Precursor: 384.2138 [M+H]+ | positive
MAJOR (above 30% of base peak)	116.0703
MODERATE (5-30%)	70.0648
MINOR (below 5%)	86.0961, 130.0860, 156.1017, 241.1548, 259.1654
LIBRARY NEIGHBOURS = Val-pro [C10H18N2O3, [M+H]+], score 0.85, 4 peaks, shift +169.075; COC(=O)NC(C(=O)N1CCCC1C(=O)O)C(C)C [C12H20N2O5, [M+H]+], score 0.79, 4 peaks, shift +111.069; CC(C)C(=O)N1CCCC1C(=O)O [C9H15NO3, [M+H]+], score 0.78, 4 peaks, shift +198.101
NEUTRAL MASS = 383.2056
FORMULA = C18H29N3O6
FRAGMENTS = 241.1548 C12H21N2O3+, 116.0703 C5H10NO2+, 70.0648 C4H8N+
DIAGNOSTIC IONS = 86.0961 = leucine/isoleucine immonium; 70.0648 = pyrrolinium (proline/pyrrolidine immonium)
SMILES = CCCNC(=O)C1OC1C(=O)NC(C(=O)N1CCCC1C(=O)O)C(C)CC
INSTRUMENT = Orbitrap ID-X
COLLISION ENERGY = 20% (normalized)
